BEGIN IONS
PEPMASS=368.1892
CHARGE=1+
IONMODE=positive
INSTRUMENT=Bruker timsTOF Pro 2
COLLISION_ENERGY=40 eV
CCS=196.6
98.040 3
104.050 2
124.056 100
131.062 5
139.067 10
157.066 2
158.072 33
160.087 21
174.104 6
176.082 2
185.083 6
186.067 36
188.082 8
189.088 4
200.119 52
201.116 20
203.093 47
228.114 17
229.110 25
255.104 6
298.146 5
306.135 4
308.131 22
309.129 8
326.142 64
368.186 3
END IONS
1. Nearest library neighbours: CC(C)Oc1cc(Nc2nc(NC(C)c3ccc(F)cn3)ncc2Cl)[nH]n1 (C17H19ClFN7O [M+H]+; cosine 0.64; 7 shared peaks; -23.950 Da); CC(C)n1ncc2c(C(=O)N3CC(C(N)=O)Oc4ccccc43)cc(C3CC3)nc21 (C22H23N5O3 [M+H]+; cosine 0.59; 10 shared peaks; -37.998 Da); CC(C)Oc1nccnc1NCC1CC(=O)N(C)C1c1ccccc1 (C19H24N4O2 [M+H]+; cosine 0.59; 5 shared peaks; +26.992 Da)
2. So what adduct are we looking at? [M+H]+
3. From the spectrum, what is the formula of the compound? C20H22FN5O
4. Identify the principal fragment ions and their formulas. 326.142 C17H17FN5O+; 308.131 C17H15FN5+; 229.110 C12H13N4O+; 203.093 C10H11N4O+; 200.119 C12H14N3+; 186.067 C10H8N3O+; 160.087 C9H10N3+; 124.056 C7H7FN+
5. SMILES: CC(NC(=O)c1cc(C2CC2)nc2c1cnn2C(C)C)c1ncccc1F
